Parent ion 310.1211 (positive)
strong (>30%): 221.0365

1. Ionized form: [M+H]+
2. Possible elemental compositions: C17H15F4N (-0.8 ppm), C13H21ClFNO4 (-1.6 ppm), C16H20ClNO3 (+2.1 ppm), C11H21Cl2N5O (+4.9 ppm); 19 CHNOPSFCl formulas within 5 ppm
3. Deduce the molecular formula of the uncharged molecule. C16H20ClNO3
4. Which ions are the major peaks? 221.0365 C12H10ClO2+
5. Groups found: alcohol, methoxy, secondary amine, benzene ring, furan, aryl chloride
6. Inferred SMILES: CCC(CO)NCc1ccc(-c2ccc(OC)c(Cl)c2)o1
7. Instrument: Orbitrap ID-X
8. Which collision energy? NCE 20%
